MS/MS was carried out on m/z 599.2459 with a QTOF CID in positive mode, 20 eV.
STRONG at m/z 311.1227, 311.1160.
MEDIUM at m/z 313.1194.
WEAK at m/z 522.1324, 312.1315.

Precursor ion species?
[2M+Na]+
What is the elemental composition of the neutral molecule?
C16H20N2OS
